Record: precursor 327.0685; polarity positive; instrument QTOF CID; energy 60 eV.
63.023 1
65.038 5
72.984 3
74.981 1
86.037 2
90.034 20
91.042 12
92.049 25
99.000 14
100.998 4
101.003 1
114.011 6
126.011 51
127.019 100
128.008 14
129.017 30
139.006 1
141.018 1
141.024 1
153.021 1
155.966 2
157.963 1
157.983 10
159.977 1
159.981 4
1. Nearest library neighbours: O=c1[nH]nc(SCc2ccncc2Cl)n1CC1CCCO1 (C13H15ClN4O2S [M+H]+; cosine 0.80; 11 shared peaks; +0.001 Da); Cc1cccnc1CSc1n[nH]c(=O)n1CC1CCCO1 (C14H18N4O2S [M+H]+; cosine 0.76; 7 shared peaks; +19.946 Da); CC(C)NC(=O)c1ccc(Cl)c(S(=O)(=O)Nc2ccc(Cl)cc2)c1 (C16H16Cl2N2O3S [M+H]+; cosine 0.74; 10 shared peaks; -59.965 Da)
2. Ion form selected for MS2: [M+H]+
3. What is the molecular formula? C13H15ClN4O2S
4. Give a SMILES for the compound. O=c1[nH]nc(SCc2ccc(Cl)cn2)n1CC1CCCO1
